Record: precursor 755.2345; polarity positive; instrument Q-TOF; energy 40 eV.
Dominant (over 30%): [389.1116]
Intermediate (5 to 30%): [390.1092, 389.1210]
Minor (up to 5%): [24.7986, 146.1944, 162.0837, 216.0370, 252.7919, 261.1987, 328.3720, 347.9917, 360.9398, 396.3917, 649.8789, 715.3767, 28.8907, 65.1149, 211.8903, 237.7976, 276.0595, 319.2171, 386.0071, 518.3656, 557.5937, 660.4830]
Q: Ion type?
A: [2M+Na]+
Q: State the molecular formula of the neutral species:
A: C15H21F3N2O3S
